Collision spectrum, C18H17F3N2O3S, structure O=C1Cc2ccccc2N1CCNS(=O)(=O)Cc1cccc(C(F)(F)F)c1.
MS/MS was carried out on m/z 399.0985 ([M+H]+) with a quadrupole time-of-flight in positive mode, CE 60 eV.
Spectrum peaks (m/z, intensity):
| m/z | rel. int. | ion |
|---|---|---|
| 160.0748 | 24 | C10H10NO+ |
| 159.0423 | 999 | C8H6F3+ |
| 139.0359 | 65 | C8H5F2+ |
| 132.0815 | 273 |  |
| 130.0662 | 25 |  |
| 119.0300 | 48 |  |
| 118.0660 | 43 |  |
| 117.0581 | 67 |  |
| 109.0458 | 315 |  |
| 91.0559 | 75 |  |
